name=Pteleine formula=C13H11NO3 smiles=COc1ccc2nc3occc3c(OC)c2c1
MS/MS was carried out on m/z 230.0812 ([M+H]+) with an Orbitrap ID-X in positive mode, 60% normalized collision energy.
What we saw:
129.057:14 144.044:10 158.060:15[C10H8NO+] 172.039:13[C10H6NO2+] 185.047:47[C11H7NO2+] 186.055:52[C11H8NO2+] 200.034:22[C11H6NO3+] 214.050:100[C12H8NO3+]
